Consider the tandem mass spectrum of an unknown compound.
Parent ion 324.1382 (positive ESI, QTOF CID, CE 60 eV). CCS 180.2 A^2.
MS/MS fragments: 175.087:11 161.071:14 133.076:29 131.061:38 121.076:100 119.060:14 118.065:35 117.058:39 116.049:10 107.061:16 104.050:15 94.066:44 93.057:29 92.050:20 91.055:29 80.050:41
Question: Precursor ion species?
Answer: [M+H]+
Question: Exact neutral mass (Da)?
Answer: 323.1304
Question: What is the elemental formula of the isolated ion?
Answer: C15H22N3O3S+
Question: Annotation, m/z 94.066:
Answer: C6H8N+
Question: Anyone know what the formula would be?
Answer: C15H21N3O3S
Question: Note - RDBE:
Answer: 7
Question: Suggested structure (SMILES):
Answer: CN1C(=O)CC(NS(=O)(=O)CCC2CC2)C1c1cccnc1
